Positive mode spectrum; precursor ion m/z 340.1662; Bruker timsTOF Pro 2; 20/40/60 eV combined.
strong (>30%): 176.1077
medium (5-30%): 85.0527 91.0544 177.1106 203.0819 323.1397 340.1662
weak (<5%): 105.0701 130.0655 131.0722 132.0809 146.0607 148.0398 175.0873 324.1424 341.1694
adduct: [M+H]+
formula: C19H21N3O3
smiles: NC(=O)c1ccccc1NC(=O)CN1CCOCC1c1ccccc1
